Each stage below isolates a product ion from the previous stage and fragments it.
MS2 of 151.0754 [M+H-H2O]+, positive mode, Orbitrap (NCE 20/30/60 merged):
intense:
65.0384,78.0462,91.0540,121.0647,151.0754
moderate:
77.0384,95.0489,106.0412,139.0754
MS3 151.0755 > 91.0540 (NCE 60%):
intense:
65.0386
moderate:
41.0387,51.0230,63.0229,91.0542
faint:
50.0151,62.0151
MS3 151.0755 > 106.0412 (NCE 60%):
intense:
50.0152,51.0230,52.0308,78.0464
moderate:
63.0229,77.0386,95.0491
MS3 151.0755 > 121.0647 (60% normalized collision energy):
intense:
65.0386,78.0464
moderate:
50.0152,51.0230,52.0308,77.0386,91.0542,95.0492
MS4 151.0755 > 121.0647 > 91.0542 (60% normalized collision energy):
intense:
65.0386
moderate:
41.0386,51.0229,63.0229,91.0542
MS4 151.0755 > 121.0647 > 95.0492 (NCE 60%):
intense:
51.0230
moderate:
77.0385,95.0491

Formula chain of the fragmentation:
C9H11O2+ -(C2H4O2)-> C7H7+
C9H11O2+ -(C2H5O)-> C7H6O+
C9H11O2+ -(CH2O)-> C8H9O+ -(CH2O)-> C7H7+
C9H11O2+ -(CH2O)-> C8H9O+ -(C2H2)-> C6H7O+
Formula: C9H12O3
Class: Benzenoids > Benzene and substituted derivatives > Methoxybenzenes
Smiles: COc1ccc(CO)c(OC)c1
Name: 2,4-Dimethoxybenzyl alcohol
